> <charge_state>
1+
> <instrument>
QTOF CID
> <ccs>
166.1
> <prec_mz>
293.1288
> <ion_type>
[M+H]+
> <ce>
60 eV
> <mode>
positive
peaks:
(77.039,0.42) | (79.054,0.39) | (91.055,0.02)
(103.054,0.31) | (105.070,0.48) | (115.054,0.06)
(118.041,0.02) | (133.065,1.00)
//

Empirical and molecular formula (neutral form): C18H16N2O2. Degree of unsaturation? 12. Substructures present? benzene ring; pyrimidine. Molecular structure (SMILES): O=c1[nH]c(CCc2ccc3c(c2)CCO3)nc2ccccc12. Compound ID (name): 2-[2-(2,3-dihydro-1-benzofuran-5-yl)ethyl]-3,4-dihydroquinazolin-4-one.
